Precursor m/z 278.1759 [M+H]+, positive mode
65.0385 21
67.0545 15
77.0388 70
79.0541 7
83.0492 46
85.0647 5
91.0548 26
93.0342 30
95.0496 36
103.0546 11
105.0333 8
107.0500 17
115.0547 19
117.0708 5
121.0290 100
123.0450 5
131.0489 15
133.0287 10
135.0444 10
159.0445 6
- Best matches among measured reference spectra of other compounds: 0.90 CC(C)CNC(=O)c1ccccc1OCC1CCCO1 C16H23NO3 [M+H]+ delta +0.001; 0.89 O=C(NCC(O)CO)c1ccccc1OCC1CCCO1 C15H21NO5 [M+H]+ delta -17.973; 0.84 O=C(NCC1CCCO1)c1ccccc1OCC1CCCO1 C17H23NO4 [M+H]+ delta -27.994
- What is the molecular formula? C16H23NO3
- Note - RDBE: 6
- Can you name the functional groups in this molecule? amide, benzene ring
- Suggested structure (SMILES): C(=O)(NC(C)CC)c1ccccc1OCC1CCCO1
- What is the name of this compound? N-(butan-2-yl)-2-[(oxolan-2-yl)methoxy]benzamide
- Instrument: Bruker timsTOF Pro 2
- CE: 60 eV
- CCS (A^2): 166.4
